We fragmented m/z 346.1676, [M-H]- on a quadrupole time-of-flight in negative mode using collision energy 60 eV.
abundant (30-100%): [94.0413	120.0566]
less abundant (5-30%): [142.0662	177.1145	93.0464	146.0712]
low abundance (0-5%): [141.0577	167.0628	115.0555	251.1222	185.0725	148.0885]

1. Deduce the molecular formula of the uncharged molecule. C20H21N5O
2. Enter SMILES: c1(-c2ccc(C(=O)N3CCC(Nc4cccnn4)CC3)[nH]2)ccccc1
